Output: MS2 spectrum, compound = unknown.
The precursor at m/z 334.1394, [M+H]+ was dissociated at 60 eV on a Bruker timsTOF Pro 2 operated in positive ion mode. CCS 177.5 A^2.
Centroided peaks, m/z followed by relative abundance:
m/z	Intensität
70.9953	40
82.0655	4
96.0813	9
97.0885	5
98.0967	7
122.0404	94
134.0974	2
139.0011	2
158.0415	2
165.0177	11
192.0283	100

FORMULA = C17H20FN3OS
SMILES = CC1(C(N)=O)CCCCN1Cc1csc(-c2ccc(F)cc2)n1
